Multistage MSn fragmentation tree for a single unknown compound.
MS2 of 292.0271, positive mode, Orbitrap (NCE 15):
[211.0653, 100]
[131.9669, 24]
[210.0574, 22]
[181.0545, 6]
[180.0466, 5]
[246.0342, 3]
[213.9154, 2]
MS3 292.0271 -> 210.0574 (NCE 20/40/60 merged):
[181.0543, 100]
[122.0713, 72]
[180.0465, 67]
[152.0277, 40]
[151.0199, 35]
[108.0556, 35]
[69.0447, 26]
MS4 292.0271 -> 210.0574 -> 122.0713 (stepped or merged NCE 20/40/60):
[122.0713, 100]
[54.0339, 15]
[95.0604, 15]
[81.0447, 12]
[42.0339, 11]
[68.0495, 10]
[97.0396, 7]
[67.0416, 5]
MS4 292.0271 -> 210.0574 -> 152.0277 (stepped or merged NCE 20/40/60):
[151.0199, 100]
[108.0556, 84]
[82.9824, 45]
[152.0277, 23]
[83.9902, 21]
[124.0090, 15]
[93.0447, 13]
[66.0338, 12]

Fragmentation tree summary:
C8H11ClN5O3S+ -(ClHNO2)-> C8H10N4OS+ -(C2H4NO)-> C6H6N3S+
adduct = [M+H]+
formula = C8H10ClN5O3S
class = Thiazoles
smiles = CN1COCN(Cc2cnc(Cl)s2)C1=N[N+](=O)[O-]
name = Thiamethoxam
